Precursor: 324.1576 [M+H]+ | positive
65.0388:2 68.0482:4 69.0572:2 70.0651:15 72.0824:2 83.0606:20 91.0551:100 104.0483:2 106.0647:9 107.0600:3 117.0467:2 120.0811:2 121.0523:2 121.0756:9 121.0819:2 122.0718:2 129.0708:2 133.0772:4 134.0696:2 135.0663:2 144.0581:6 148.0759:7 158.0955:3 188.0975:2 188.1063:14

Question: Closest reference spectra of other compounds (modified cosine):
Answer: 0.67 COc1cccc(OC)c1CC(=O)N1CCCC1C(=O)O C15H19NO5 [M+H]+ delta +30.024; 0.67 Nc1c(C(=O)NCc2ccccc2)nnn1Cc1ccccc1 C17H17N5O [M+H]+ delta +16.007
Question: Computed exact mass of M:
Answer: 323.1495
Question: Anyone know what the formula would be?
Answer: C16H17N7O
Question: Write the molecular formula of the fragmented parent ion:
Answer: C16H18N7O+
Question: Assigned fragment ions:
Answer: 188.1063 C12H14NO+, 158.0955 C11H12N+, 148.0759 C9H10NO+, 106.0647 C7H8N+, 91.0551 C7H7+, 83.0606 C4H7N2+, 70.0651 C4H8N+, 68.0482 C4H6N+
Question: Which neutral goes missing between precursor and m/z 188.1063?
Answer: C4H4N6
Question: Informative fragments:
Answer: 91.0551 = benzyl/tropylium, 70.0651 = pyrrolinium (proline/pyrrolidine immonium)
Question: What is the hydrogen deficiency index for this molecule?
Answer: 12
Question: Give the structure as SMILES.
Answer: O=C(Cc1ccccc1)N1CCC(Nc2ccc3nnnn3n2)C1
Question: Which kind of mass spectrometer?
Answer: Bruker timsTOF Pro 2
Question: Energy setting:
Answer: 40 eV
Question: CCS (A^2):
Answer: 170.7
